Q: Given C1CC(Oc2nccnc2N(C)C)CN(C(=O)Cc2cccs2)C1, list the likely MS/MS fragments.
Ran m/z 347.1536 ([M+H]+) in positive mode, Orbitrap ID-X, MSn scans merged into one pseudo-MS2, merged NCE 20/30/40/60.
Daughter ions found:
**over 30%** 84.0805 [C5H10N+] 97.0105 [C5H5S+] 208.0791 [C11H14NOS+]
**5 to 30%** 53.0385 [C4H5+] 56.0493 [C3H6N+] 67.0541 [C5H7+] 110.0599 [C6H8NO+] 140.0817 [C6H10N3O+] 180.0842 [C10H14NS+] 347.1533 [C17H23N4O2S+]
**up to 5%** 55.0541 [C4H7+] 70.0650 [C4H8N+]
